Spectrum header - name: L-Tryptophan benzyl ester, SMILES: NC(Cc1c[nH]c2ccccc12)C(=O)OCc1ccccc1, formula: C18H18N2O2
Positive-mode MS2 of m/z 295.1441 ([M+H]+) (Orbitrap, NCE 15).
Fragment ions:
strong (>30%): 91.054 [C7H7+] 278.117 [C18H16NO2+]
medium (5-30%): 130.065 [C9H8N+] 218.096 295.144 [C18H19N2O2+]
weak (<5%): 132.081 [C9H10N+] 188.071 [C11H10NO2+] 222.128 236.107
